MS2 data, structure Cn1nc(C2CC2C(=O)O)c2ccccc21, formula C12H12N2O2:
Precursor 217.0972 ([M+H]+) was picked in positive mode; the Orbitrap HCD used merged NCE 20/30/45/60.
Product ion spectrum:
<peaks>
	171.092, 100 C11H11N2+
	199.087, 75 C12H11N2O+
	144.081, 25 C10H10N+
	156.068, 14 C10H8N2+
	217.098, 14 C12H13N2O2+
	155.060, 9 C10H7N2+
	143.073, 9 C10H9N+
	131.060, 6 C8H7N2+
	128.062, 5
	154.065, 5 C11H8N+
	130.065, 4 C9H8N+
	115.054, 4
	169.076, 4 C11H9N2+
	103.054, 4
	129.057, 3 C9H7N+
	117.070, 3
	145.065, 3
	132.068, 3 C8H8N2+
	91.054, 3
</peaks>
